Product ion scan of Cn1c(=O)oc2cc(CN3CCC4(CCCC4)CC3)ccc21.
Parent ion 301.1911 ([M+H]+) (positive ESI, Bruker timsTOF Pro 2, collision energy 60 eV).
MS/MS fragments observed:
Strong (30-100%) at m/z 103.0419 [C7H5N+],162.0554 [C9H8NO2+],118.0655 [C8H8N+],77.0383 [C6H5+].
Medium (5-30%) at m/z 91.0544 [C7H7+],76.0305 [C6H4+],117.0572 [C8H7N+].
Weak (0-5%) at m/z 116.0496 [C8H6N+],65.0381 [C5H5+],102.0341 [C7H4N+].
